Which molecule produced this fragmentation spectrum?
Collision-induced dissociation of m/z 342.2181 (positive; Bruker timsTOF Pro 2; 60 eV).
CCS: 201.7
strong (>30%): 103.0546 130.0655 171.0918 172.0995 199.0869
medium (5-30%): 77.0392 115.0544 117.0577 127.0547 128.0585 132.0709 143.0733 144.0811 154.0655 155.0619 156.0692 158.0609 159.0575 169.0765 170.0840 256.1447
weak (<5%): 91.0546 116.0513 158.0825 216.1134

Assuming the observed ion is [M+H]+, M is 342.2181 - 1.0073 = 341.2108 Da.
Got 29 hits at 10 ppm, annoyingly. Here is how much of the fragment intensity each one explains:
C20H27N3O2 +1.5 ppm, 92%
C13H24FN9O +6.0 ppm, 59%
C15H25F2N7 -9.2 ppm, 55%
C16H23N9 +9.3 ppm, 88%
A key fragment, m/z 158.0609, matches C10H8NO+ derived from C20H27N3O2 and has no counterpart in C16H23N9.
Most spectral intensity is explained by C20H27N3O2; it sits at +1.5 ppm with RDBE 9.
Fragment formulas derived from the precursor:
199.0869 C12H11N2O+, loss of C8H17NO
172.0995 C11H12N2+, loss of C9H16NO2
171.0918 C11H11N2+, loss of C9H17NO2
156.0692 C10H8N2+, loss of C10H20NO2
144.0811 C10H10N+, loss of C10H18N2O2
130.0655 C9H8N+, loss of C11H20N2O2
117.0577 C8H7N+, loss of C12H21N2O2
The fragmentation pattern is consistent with n1c(C)cc(C)n1-c1ccc(C(=O)NCC2CC(C)OC(C)C2)cc1, formula C20H27N3O2.
